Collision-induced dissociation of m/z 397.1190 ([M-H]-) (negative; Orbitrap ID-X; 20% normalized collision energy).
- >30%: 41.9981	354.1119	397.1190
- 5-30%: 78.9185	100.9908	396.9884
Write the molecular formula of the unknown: C19H19ClN6O2. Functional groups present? amide, benzene ring, pyrazole, aryl chloride. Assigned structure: Cn1ncc2c1CCN(C(=O)c1ccc(Cn3cc(Cl)cn3)cc1)C2C(N)=O.
